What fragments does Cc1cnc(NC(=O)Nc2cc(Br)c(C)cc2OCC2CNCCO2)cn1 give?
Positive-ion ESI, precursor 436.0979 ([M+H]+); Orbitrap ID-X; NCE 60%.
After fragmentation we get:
>30%: m/z 136.0505 [C6H6N3O+], 111.0551, 110.0711 [C5H8N3+], 100.0755 [C5H10NO+], 56.0493 [C3H6N+]
5-30%: m/z 161.0836, 160.0759, 131.0729, 123.0677, 82.0649 [C5H8N+], 74.0598 [C3H8NO+], 72.0805 [C4H10N+], 70.0649 [C4H8N+], 66.0336 [C4H4N+], 58.0649 [C3H8N+], 57.0571 [C3H7N+]
